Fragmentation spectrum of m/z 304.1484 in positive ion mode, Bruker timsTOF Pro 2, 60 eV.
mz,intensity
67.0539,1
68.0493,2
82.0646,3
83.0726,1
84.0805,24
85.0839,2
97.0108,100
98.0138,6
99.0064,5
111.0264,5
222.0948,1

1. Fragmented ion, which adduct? [M+H]+
2. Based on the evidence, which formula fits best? C16H21N3OS
3. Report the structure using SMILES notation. Cc1cnn(CC2CCCN2C(=O)CCc2ccsc2)c1
4. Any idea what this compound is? 1-{2-[(4-methyl-1H-pyrazol-1-yl)methyl]pyrrolidin-1-yl}-3-(thiophen-3-yl)propan-1-one
